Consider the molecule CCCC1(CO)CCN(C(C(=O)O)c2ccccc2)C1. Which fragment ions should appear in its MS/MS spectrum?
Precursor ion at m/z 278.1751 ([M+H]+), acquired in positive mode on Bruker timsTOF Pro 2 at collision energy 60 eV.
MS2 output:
Ion m/z | 77.0399 | 79.0553 | 82.0658 | 91.0553 | 96.0813 | 98.0975 | 107.0500 | 126.1286 | 172.1127
RA | 83 | 100 | 4 | 20 | 4 | 2 | 21 | 3 | 3
ann | C6H5+ | C6H7+ | C5H8N+ | C7H7+ | C6H10N+ | C6H12N+ | C7H7O+ | C8H16N+ | C12H14N+
Ion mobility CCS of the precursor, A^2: 164.8
